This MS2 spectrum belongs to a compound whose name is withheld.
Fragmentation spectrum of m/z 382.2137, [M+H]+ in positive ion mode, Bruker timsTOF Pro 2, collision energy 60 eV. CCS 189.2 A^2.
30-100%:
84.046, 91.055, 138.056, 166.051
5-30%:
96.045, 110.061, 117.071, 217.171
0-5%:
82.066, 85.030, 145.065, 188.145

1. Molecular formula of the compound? C22H27N3O3
2. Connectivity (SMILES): Cc1cc(O)cc(=O)n1CC(=O)N1CCC2(CCN(Cc3ccccc3)C2)C1
